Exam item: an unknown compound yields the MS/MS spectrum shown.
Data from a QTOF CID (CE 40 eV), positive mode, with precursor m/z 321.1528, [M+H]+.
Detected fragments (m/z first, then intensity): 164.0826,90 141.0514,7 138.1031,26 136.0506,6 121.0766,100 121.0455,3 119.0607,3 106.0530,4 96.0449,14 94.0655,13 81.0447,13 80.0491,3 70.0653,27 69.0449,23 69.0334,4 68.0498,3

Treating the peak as [M+H]+ leaves a neutral of 321.1528 - 1.0073 = 320.1455 Da.
Q: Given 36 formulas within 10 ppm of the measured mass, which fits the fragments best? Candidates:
C11H16N10O2 -0.8 ppm, 100%
C13H19F3N4O2 -1.5 ppm, 100%
C16H18F2N4O +2.0 ppm, 100%
C9H15F3N10 +6.9 ppm, 100%
No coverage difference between C16H18F2N4O and C11H16N10O2 was observed; formula = C16H18F2N4O (+2.0 ppm, RDBE 9).
Major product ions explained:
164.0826 C8H10N3O+, loss of C8H9F2N
138.1031 C7H12N3+, loss of C9H7F2NO
96.0449 C5H6NO+, loss of C11H13F2N3
94.0655 C6H8N+, loss of C10H11F2N3O
81.0447 C4H5N2+, loss of C12H14F2N2O
70.0653 C4H8N+, loss of C12H11F2N3O; pyrrolinium (proline/pyrrolidine immonium)
69.0449 C3H5N2+, loss of C13H14F2N2O
Final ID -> O=C(NCCc1cc(F)ccc1F)N1CCC(n2cccn2)C1 | C16H18F2N4O
